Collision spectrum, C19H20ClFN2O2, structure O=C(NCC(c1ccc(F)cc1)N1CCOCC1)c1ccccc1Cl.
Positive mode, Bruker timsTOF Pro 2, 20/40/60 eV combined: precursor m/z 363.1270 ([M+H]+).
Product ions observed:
strong (>30%): 138.9948 276.0596
medium (5-30%): 110.9998
weak (<5%): 75.0234 363.1289
CCS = 183.1
